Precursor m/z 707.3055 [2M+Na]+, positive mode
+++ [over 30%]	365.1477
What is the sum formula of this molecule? C19H22N2O4
MS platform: Bruker timsTOF Pro 2
Energy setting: 20 eV
CCS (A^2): 260.0
